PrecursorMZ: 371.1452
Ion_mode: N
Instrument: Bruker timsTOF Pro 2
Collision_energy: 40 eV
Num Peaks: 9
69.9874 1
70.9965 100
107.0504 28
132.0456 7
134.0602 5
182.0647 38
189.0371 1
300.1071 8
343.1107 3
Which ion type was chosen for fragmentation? [M-H]-. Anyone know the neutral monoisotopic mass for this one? 372.1508. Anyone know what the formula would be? C20H24N2O3S. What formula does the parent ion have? C20H23N2O3S-. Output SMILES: Cc1cccc2c1OCCC2NC(=O)c1sc(C2CCCOC2)nc1C.
